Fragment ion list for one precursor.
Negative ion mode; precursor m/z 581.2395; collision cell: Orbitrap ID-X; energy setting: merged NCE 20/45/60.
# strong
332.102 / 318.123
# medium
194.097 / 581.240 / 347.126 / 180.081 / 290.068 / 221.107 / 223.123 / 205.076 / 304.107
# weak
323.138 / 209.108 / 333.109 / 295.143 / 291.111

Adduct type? [M-H]-
Which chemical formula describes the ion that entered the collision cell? C33H33N4O6-
Which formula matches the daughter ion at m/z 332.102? C19H14N3O3-
Loss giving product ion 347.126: C16H14N2
What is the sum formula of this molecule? C33H34N4O6
What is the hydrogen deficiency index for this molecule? 19
Q: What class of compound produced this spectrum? Organoheterocyclic compounds > Indoles and derivatives > Pyrroloindoles
Detected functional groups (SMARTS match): lactam, alcohol, methoxy, aniline nitrogen, benzene ring, indole, piperazine
Compound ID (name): Okaramine D
Putative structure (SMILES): COC1C2(O)C(=O)N3C=CC(C)(C)c4[nH]c5ccccc5c4C=C3C(=O)N2C23C(CO)C(C)(C)N2c2ccccc2C13O
